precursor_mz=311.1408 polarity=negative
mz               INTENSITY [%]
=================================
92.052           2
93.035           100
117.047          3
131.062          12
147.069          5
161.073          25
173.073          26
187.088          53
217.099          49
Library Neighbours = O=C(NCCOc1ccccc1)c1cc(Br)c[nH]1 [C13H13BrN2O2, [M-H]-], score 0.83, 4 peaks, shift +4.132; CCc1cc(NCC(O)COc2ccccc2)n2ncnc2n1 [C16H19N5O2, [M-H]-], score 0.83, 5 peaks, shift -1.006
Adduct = [M-H]-
Neutral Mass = 312.1474
Candidate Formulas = C18H20N2O3 (+2.2 ppm), C8H18F2N8O3 (+3.5 ppm), C16H17FN6 (-5.8 ppm), C15H24N2O3S (-8.6 ppm); 36 CHNOPSFCl formulas within 10 ppm
Formula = C18H20N2O3
Fragments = 217.099 C12H13N2O2-, 187.088 C11H11N2O-, 93.035 C6H5O-
Rdbe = 10
Smiles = O=C(NCCOc1ccccc1)c1cccc(NC(=O)CC)c1
Instrument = Bruker timsTOF Pro 2
Collision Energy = 40 eV
Ccs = 181.9
